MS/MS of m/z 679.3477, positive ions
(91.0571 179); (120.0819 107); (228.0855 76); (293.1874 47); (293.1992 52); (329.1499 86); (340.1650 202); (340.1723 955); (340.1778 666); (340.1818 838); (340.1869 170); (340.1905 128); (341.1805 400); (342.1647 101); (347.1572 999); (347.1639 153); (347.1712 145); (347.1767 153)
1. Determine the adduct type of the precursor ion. [2M+H]+
2. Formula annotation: C18H21N5O2
3. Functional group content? amide; benzene ring; imidazole
4. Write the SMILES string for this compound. CCCc1noc(CCCC(=O)Nc2cccc(-c3ncc[nH]3)c2)n1
5. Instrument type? Bruker timsTOF Pro 2
6. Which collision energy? 40 eV
7. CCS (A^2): 250.2
